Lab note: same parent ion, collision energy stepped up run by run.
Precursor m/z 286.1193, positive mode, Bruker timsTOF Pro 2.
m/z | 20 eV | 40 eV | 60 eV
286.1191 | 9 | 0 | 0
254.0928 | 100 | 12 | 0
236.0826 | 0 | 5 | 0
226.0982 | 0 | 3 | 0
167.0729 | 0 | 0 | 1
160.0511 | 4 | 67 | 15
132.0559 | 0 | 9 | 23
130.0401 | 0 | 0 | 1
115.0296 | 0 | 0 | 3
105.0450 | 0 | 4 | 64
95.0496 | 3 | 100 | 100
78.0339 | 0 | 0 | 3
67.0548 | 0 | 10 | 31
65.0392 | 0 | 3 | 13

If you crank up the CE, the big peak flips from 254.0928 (C14H12N3O2+) to 95.0496 (C6H7O+).
ADDUCT: [M+H]+
FORMULA: C15H15N3O3
NAME: methyl 2-(cyclopent-1-ene-1-amido)-1H-1,3-benzodiazole-4-carboxylate
SMILES: COC(=O)c1cccc2[nH]c(NC(=O)C3=CCCC3)nc12
